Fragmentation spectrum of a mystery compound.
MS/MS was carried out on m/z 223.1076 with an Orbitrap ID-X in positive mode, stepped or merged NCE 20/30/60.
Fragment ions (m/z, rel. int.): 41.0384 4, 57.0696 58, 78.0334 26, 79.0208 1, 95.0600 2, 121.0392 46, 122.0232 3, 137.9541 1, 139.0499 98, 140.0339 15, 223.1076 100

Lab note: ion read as [M+H]+, so M = 223.1076 - 1.0073 = 222.1003 Da.
At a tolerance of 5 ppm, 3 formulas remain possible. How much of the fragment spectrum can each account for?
C9H16F2N2S +0.4 ppm, 31%
C11H14N2O3 -0.5 ppm, 99%
C6H15ClN6O +3.3 ppm, 63%
Chosen: C11H14N2O3. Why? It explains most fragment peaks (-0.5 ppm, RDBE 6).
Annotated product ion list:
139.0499 C6H7N2O2+, loss of C5H8O
121.0392 C6H5N2O+, loss of C5H10O2
78.0334 C5H4N+, loss of C6H11NO3
57.0696 C4H9+, loss of C7H6N2O3; butyl cation
41.0384 C3H5+, loss of C8H10N2O3
Substructures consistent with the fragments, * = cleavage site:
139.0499 *Nc1ccncc1C(=O)O
78.0334 *c1ccncc1*
57.0696 *C(C)(C)C
Note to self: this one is CC(C)(C)C(=O)Nc1ccncc1C(=O)O, C11H14N2O3.
